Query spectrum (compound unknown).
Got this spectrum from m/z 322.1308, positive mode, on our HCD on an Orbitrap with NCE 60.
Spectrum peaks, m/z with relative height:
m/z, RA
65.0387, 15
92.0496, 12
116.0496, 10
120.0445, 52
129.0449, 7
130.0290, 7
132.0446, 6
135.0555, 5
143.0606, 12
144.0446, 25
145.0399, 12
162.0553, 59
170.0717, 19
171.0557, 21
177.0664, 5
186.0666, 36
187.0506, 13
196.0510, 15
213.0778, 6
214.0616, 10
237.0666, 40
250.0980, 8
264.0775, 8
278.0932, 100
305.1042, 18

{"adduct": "[M+H]+", "formula": "C17H15N5O2", "smiles": "NC(=O)c1ccccc1Nc1ccnc(Nc2cccc(O)c2)n1"}
